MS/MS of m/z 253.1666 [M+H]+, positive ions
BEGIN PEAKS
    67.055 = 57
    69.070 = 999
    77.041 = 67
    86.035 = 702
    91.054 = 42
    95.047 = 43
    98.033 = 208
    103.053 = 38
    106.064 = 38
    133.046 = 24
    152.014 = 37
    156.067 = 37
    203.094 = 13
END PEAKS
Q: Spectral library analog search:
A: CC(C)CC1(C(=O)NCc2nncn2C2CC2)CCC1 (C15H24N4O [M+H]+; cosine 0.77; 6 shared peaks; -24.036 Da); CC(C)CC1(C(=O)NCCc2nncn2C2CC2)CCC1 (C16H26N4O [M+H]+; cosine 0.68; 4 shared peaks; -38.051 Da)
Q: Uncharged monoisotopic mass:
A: 252.1586
Q: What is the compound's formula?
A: C12H20N4O2
Q: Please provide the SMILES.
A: CC1(C(=O)NCc2nnc(N)o2)CCCCCC1
Q: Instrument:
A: Bruker timsTOF Pro 2
Q: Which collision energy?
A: 60 eV
Q: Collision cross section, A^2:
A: 162.0
